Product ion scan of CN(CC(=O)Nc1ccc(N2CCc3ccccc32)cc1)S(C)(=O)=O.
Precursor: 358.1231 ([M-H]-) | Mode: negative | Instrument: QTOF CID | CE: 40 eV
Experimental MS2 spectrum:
280.1455  1.00 C17H18N3O-
209.1081  0.68 C14H13N2-
148.0080  0.12 C4H6NO3S-
78.9861  0.07 CH3O2S-
194.0853  0.04
193.0773  0.03 C13H9N2-
63.9632  0.02 O2S-
208.0993  0.02
Collision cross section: 194.7
